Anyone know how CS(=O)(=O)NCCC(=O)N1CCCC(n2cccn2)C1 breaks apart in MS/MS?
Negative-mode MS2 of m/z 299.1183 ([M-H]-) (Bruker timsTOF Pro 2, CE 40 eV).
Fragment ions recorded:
65.0139,25;67.0300,1000;78.9865,37;93.9968,136;123.0918,90;192.1146,40
